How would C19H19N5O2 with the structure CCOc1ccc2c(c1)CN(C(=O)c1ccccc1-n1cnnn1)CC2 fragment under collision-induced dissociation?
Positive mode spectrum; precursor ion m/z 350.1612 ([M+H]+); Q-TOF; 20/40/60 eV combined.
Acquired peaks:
    133.0660, 100 C9H9O+
    145.0400, 95
    322.1562, 49
    105.0701, 44 C8H9+
    161.0972, 21 C11H13O+
    90.0338, 21 C6H4N+
    79.0557, 13 C6H7+
    178.1252, 13
    103.0525, 8 C8H7+
    186.0672, 8
    134.0733, 7
    77.0416, 6
    185.0255, 6
    134.0644, 6
    135.0817, 6 C9H11O+
    174.0668, 6
